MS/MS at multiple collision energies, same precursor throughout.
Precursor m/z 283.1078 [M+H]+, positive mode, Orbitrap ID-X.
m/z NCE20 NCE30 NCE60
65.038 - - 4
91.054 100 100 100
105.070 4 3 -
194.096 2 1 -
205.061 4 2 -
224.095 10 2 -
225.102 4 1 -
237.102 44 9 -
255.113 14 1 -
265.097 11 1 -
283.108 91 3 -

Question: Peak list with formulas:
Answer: 265.097 C16H13N2O2+, 255.113 C15H15N2O2+, 237.102 C15H13N2O+, 224.095 C14H12N2O+, 91.054 C7H7+
Question: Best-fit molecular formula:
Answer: C16H14N2O3
Question: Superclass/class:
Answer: Benzopyrazoles / Indazoles
Question: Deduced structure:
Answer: O=C(O)COc1nn(Cc2ccccc2)c2ccccc12
Question: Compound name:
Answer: bendazac
